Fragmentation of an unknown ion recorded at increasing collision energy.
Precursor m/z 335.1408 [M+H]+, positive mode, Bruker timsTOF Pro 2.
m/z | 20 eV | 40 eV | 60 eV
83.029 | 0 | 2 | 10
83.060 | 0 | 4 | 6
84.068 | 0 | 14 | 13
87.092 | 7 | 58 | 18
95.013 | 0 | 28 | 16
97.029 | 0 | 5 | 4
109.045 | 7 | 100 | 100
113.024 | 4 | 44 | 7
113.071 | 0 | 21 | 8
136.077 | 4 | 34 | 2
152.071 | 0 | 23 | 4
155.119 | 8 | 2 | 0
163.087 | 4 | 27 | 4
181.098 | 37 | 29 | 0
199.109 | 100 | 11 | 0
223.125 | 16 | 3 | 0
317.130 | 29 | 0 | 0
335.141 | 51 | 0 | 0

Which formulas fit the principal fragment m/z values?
317.130 C17H18FN2O3+; 223.125 C12H16FN2O+; 113.071 C5H9N2O+; 109.045 C7H6F+; 95.013 C5H3O2+; 87.092 C4H11N2+; 84.068 C4H8N2+
Composition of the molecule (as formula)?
C17H19FN2O4
Name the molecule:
1-{4-[2-(2-fluorophenyl)acetyl]piperazine-1-carbonyl}cyclopropane-1-carboxylic acid
Translate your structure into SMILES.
O=C(Cc1ccccc1F)N1CCN(C(=O)C2(C(=O)O)CC2)CC1
